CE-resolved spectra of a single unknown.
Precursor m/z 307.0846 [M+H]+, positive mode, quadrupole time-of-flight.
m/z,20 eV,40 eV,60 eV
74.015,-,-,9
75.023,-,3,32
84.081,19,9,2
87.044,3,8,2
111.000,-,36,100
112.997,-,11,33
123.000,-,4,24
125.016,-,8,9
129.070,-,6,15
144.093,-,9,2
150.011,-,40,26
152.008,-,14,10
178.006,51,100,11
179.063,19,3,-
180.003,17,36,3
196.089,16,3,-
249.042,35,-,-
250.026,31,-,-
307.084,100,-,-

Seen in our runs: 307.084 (C15H16ClN2O3+) tops the low-energy scan, 111.000 (C6H4Cl+) tops the high-energy scan.
fragments	250.026 C12H9ClNO3+; 249.042 C12H10ClN2O2+; 178.006 C9H5ClNO+; 150.011 C8H5ClN+; 111.000 C6H4Cl+; 84.081 C5H10N+; 75.023 C6H3+
formula	C15H15ClN2O3
smiles	C(=O)(c1cc(-c2cccc(Cl)c2)no1)N1CCOC(C)C1
